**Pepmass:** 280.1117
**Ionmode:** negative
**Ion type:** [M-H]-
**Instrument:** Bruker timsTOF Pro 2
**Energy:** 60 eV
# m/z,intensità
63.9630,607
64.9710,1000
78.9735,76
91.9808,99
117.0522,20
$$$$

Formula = C13H19N3O2S
Smiles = CCCC(N)CNS(=O)(=O)Cc1cccc(C#N)c1
